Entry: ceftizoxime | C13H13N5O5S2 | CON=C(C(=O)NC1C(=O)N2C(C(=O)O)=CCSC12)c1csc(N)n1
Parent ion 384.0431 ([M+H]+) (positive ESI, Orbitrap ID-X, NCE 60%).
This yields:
71.9902 12 C2H2NS+
125.0044 100 C4H3N3S+
126.0121 75 C4H4N3S+
127.0200 15 C4H5N3S+
140.9993 15 C4H3N3OS+
182.0259 25
183.0338 22 C6H7N4OS+
199.9949 12
